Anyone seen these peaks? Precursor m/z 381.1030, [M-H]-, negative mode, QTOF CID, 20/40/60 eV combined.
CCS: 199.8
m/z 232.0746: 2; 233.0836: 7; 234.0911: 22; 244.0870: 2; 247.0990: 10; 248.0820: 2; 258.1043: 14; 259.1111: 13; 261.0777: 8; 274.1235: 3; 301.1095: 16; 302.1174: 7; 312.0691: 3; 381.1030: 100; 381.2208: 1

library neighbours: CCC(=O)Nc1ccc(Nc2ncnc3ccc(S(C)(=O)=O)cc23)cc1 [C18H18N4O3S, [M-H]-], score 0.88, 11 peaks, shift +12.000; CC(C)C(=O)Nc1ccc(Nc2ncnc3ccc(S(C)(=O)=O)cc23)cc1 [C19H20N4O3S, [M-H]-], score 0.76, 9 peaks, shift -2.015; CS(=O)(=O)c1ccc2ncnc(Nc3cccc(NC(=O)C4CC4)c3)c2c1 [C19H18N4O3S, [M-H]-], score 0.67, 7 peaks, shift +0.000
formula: C19H18N4O3S
precursor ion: C19H17N4O3S-
groups: amide; sulfone; aniline nitrogen; benzene ring; pyrimidine
smiles: CS(=O)(=O)c1ccc2ncnc(Nc3ccc(NC(=O)C4CC4)cc3)c2c1
name: N-{4-[(6-methanesulfonylquinazolin-4-yl)amino]phenyl}cyclopropanecarboxamide
